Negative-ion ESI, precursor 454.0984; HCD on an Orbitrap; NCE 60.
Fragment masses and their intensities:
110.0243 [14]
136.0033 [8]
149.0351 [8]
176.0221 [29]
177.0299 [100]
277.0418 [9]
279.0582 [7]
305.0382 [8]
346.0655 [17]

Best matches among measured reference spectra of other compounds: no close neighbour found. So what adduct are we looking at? [M+Cl]-. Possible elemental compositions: C20H19F2N3O5 (-0.7 ppm), C23H21N3O3S (-3.3 ppm), C11H27ClN7O4PS (+4.4 ppm), C31H17NO (-4.8 ppm), C9H20F6N7O3P (+4.9 ppm); 95 CHNOPSFCl formulas within 5 ppm. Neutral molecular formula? C20H19F2N3O5. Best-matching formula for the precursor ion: C20H19ClF2N3O5-. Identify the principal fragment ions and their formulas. 305.0382 C14H7F2N2O4-; 177.0299 C8H5N2O3-; 149.0351 C7H5N2O2-; 110.0243 C5H4NO2-. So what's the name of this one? Dolutegravir. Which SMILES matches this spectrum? CC1CCOC2Cn3cc(C(=O)NCc4ccc(F)cc4F)c(=O)c(O)c3C(=O)N12.
